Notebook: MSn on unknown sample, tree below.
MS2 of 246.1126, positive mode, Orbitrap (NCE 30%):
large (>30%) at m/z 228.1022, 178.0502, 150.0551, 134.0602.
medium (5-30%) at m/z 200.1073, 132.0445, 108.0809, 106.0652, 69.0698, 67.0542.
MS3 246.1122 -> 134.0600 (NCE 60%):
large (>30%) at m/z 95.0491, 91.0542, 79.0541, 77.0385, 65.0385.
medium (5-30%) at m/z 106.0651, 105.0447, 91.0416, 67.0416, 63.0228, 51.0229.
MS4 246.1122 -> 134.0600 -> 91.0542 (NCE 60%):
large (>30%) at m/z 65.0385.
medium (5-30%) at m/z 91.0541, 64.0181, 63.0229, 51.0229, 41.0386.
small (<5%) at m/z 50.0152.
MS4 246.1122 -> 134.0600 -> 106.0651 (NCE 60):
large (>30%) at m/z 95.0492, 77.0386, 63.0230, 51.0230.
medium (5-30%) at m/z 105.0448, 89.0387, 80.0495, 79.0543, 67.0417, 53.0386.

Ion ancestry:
C14H16NO3+ -(C6H8O2)-> C8H8NO+ -(CHNO)-> C7H7+
C14H16NO3+ -(C6H8O2)-> C8H8NO+ -(CO)-> C7H8N+
ADDUCT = [M+H]+
FORMULA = C14H15NO3
SMILES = Cc1ccc(NC(=O)C2CC=CC2)cc1C(=O)O
